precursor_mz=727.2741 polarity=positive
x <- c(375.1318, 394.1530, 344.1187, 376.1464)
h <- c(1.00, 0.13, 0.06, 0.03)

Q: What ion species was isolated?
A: [2M+Na]+
Q: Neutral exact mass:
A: 352.1432
Q: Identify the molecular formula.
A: C15H23F3N2O2S
Q: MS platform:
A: Bruker timsTOF Pro 2
Q: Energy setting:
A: 60 eV
Q: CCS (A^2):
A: 270.3
